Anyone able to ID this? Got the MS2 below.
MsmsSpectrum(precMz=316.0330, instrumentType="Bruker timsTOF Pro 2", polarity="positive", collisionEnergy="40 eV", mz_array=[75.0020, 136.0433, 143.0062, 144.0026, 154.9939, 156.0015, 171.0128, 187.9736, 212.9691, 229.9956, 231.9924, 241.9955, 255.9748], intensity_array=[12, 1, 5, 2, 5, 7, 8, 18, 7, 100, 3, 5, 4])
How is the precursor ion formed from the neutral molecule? [M+H]+. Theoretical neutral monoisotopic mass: 315.0245. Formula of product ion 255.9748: C9H4ClFN3OS+. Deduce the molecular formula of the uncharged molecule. C12H11ClFN3O2S. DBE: 8. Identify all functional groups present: amide, methoxy, benzene ring, aryl fluoride, aryl chloride. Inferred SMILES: COCCC(=O)Nc1nnc(-c2c(F)cccc2Cl)s1.
